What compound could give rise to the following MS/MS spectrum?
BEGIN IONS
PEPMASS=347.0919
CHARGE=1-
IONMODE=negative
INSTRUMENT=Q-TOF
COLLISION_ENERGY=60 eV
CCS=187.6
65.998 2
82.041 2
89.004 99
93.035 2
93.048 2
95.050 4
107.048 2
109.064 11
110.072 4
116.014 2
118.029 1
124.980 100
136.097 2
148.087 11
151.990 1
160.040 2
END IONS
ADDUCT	[M-H]-
NEUTRAL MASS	348.0989
FRAGMENTS	148.087 C8H10N3-, 124.980 C6H2ClO-, 110.072 C5H8N3-, 95.050 C6H7O-, 89.004 C6HO-
FORMULA	C16H17ClN4O3
RDBE	10
NAME	7-chloro-N-{3-ethyl-5H,6H,7H,8H-[1,2,4]triazolo[4,3-a]pyridin-6-yl}-1,3-dioxaindane-5-carboxamide
SMILES	CCc1nnc2n1CC(NC(=O)c1cc(Cl)c3c(c1)OCO3)CC2
